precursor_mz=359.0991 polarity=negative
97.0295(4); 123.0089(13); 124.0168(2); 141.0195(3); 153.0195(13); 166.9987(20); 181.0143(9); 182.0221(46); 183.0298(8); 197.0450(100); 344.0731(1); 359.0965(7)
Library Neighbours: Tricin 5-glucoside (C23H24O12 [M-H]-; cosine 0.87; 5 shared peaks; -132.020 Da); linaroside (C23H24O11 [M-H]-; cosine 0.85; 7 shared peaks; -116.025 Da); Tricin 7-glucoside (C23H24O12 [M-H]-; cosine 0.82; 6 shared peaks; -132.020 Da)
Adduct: [M-H]-
Candidate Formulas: C15H20O10 (+2.0 ppm), C11H19F3N4O4S (-4.3 ppm), C18H26Cl2OS (-4.9 ppm), C20H22ClO2P (+4.9 ppm); 54 CHNOPSFCl formulas within 5 ppm
Formula: C15H20O10
Fragments: 197.0450 C9H9O5-, 183.0298 C8H7O5-, 182.0221 C8H6O5-, 181.0143 C8H5O5-, 153.0195 C7H5O4-, 141.0195 C6H5O4-, 123.0089 C6H3O3-, 97.0295 C5H5O2-
Smiles: c1(OC)c(O)cc(C(=O)OC2OC(CO)C(O)C(O)C2O)cc1OC
Instrument: Orbitrap ID-X
Collision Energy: merged NCE 15/20/60
